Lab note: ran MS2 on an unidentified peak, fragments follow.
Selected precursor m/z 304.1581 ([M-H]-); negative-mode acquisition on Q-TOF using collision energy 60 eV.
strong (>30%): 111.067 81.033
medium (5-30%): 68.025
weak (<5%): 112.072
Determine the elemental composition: C15H20FN5O. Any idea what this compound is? 1-[1-(4-fluoro-3,5-dimethylphenyl)ethyl]-3-methyl-3-[(4H-1,2,4-triazol-3-yl)methyl]urea. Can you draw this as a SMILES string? C(=O)(NC(C)c1cc(C)c(F)c(C)c1)N(C)Cc1nnc[nH]1.
